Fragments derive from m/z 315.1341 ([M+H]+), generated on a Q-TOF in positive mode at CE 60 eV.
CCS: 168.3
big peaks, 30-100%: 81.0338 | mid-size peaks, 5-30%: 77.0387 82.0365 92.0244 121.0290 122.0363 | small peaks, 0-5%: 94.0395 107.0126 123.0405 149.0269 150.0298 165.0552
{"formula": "C17H18N2O4", "smiles": "COc1cccc(C(=O)N(CCC#N)Cc2ccco2)c1OC"}
